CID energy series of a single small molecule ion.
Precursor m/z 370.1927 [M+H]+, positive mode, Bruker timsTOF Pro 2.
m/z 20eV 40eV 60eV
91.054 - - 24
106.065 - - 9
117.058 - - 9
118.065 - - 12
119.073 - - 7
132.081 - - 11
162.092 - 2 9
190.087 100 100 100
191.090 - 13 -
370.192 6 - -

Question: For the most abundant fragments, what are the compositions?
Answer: 190.087 C11H12NO2+; 132.081 C9H10N+; 118.065 C8H8N+
Question: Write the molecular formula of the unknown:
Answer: C21H24FN3O2
Question: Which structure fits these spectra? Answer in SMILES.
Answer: O=C(c1ccc(N2CCOCC2)cc1)N1CCN(c2ccccc2F)CC1
